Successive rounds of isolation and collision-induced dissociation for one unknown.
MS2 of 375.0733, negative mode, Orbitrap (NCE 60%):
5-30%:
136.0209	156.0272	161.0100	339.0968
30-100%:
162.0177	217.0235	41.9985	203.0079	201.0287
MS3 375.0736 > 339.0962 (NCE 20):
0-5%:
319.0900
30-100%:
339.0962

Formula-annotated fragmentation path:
C16H15ClF3N2O3- -(ClH)-> C16H14F3N2O3-
adduct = [M+Cl]-
formula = C16H15F3N2O3
smiles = CC(O)(CNC(=O)c1c[nH]c(=O)c(C(F)(F)F)c1)c1ccccc1
